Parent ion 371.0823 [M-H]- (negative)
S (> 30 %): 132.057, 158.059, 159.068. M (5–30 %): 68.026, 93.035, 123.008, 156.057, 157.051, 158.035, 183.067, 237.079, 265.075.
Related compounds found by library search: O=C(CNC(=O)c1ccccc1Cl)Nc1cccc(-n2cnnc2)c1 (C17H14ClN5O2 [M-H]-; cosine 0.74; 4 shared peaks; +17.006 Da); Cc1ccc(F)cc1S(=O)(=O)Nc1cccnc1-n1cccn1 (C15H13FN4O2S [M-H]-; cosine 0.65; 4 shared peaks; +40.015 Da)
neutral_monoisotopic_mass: 372.0892
MolecularFormula: C17H16N4O4S
What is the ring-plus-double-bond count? 12
Any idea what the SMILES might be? c1(S(=O)(=O)Nc2cccc(-n3cnnc3)c2)ccc2c(c1)OCCCO2
MS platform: Bruker timsTOF Pro 2
CE: 60 eV
Collision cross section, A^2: 187.3
